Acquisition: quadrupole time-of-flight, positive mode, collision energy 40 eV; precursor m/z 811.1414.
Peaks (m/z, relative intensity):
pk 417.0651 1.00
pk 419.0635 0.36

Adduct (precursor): [2M+Na]+
So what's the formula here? C18H19ClN2O4S
